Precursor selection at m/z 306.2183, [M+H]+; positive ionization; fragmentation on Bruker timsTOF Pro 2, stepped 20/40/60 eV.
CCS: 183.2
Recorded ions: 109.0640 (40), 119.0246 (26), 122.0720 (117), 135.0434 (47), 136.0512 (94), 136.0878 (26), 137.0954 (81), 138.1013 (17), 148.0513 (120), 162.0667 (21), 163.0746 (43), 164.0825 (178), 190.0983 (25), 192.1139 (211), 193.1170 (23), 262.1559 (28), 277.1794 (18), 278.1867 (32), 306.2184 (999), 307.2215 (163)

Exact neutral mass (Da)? 305.2103. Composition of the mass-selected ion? C17H28N3O2+. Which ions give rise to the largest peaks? 192.1139 C10H14N3O+; 164.0825 C8H10N3O+; 109.0640 C7H9O+. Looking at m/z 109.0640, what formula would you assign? C7H9O+. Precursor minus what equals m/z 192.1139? C7H14O. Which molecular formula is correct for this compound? C17H27N3O2. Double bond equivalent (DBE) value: 6. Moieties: amide, aniline nitrogen, pyridine. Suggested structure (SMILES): CCN(CC)c1ccc(NC(=O)C2CCOC2C(C)C)cn1. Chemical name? N-[6-(diethylamino)pyridin-3-yl]-2-(propan-2-yl)oxolane-3-carboxamide.
